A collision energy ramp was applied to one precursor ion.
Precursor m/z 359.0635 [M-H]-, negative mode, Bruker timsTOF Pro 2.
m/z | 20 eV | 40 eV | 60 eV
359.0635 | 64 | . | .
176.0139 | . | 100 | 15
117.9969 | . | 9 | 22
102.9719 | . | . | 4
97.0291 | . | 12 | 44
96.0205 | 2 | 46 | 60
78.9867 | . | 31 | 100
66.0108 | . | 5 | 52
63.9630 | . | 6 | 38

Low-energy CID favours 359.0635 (C13H13F2N4O4S-), whereas high-energy CID favours 78.9867 (CH3O2S-).
Which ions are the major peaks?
96.0205 C3H2N3O-, 78.9867 CH3O2S-, 66.0108 C2N3-, 63.9630 O2S-
State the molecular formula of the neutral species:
C13H14F2N4O4S
Q: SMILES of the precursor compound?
CS(=O)(=O)Cc1noc(NC(=O)NCCc2cc(F)ccc2F)n1
